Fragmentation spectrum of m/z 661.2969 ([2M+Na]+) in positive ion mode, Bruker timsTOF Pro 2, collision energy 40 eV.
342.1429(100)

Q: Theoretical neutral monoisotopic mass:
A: 319.1532
Q: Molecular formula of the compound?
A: C16H21N3O4
